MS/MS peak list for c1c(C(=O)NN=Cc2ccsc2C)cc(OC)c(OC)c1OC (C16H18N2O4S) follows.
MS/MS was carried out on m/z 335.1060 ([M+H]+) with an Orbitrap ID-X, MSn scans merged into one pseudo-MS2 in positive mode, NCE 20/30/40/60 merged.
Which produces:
tall [>30%]: 195.0651 [C10H11O4+] / 335.1058 [C16H19N2O4S+] / 80.0492
medium [5-30%]: 124.0213 [C6H6NS+] / 167.0274 [C7H7N2OS+] / 151.0388 [C8H7O3+] / 152.0466 [C8H8O3+] / 53.0385 / 226.0742 / 81.0334 / 78.0463 / 95.0490
